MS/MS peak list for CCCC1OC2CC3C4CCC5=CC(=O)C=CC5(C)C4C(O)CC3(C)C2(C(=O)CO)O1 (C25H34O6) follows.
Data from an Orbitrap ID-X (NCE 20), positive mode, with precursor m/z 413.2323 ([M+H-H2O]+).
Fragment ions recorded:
idx | Mass | Abundance
:-: | :-: | :-:
1 | 121.0642 | 17
2 | 135.0798 | 17
3 | 147.0800 | 100
4 | 171.0800 | 29
5 | 173.0958 | 66
6 | 225.1271 | 33
7 | 226.1351 | 15
8 | 227.1430 | 32
9 | 237.1272 | 17
10 | 263.1422 | 18
11 | 265.1577 | 18
12 | 267.1727 | 15
13 | 277.1593 | 19
14 | 305.1531 | 19
15 | 307.1711 | 17
16 | 323.1647 | 39
17 | 413.2320 | 67
